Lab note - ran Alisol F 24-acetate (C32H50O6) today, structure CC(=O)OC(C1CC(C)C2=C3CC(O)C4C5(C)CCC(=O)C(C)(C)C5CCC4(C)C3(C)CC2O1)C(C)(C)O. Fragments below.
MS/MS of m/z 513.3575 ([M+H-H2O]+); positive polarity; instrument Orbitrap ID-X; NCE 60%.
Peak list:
105.0694; 0.76 C8H9+
107.0851; 0.85 C8H11+
119.0849; 1.00 C9H11+
121.1006; 0.77 C9H13+
133.1006; 0.93 C10H13+
145.1007; 0.94 C11H13+
159.1163; 0.78 C12H15+
187.1478; 0.69 C14H19+
